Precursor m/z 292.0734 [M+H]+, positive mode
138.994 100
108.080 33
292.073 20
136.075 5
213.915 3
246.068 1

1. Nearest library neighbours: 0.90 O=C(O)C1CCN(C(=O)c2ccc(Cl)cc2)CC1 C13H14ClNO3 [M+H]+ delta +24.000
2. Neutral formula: C15H14ClNO3
3. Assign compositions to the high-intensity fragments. 138.994 C7H4ClO+, 136.075 C8H10NO+, 108.080 C7H10N+
4. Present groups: carboxylic acid, ketone, benzene ring, aryl chloride
5. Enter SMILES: Cc1cc(CC(=O)O)n(C)c1C(=O)c1ccc(Cl)cc1
6. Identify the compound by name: zomepirac
7. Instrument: Orbitrap ID-X
8. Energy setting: 15% (normalized)
